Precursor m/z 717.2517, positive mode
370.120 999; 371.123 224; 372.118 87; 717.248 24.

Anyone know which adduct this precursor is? [2M+Na]+
Molecular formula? C17H21N3O3S
Which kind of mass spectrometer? Bruker timsTOF Pro 2
Collision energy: 20 eV
CCS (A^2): 254.7
